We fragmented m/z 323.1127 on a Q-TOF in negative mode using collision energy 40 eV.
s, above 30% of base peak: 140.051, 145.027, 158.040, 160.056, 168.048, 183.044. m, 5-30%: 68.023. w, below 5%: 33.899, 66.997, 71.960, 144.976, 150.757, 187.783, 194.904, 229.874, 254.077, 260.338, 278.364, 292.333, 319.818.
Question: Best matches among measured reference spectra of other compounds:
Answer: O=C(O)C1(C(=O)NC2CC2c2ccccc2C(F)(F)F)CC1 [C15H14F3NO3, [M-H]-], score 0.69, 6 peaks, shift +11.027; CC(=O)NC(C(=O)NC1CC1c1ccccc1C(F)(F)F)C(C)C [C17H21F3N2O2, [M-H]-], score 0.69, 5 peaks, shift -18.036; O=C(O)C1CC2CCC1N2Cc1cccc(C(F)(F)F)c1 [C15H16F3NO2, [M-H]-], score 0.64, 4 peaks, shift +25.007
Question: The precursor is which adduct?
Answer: [M-H]-
Question: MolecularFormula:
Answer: C15H15F3N4O
Question: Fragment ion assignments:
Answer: 160.056 C10H7FN-, 158.040 C10H5FN-, 145.027 C7H4F3-
Question: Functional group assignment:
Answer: amide, benzene ring, trifluoromethyl
Question: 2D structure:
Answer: c1cccc(C2CC2NC(=O)C(C)n2cncn2)c1C(F)(F)F
